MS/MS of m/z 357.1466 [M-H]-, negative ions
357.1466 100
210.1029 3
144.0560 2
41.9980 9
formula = C20H18N6O
fragments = 41.9980 CNO-
diagnostic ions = 41.9980 = cyanate
groups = amide; benzene ring; pyridine; imidazole; pyrazole
smiles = n1(-c2ccc(NC(=O)c3cc(-c4ccccn4)n[nH]3)cc2)cnc(C)c1C
instrument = Orbitrap ID-X
collision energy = NCE 20
